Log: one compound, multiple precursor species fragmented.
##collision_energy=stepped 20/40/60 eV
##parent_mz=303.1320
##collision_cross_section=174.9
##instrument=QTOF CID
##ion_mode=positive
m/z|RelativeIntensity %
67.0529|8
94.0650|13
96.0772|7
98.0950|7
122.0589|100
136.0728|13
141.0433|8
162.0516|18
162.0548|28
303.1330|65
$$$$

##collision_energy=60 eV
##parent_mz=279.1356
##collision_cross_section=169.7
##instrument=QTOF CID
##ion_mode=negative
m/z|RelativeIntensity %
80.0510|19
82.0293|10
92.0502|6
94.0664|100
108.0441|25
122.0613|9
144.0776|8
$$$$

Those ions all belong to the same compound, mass 280.1428 from 303.1320 as [M+Na]+, 280.1429 from 279.1356 as [M-H]-.
From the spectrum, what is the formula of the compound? C14H20N2O4
Which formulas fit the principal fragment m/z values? from the [M-H]- precursor, 122.0613 C7H8NO-, 108.0441 C6H6NO-, 94.0664 C6H8N-, 82.0293 C4H4NO-, 80.0510 C5H6N-
Best-matching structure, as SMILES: Cc1ccc(C(=O)N(CC(=O)O)C2CCOCC2)n1C
Identity: 2-[1-(1,5-dimethyl-1H-pyrrol-2-yl)-N-(oxan-4-yl)formamido]acetic acid
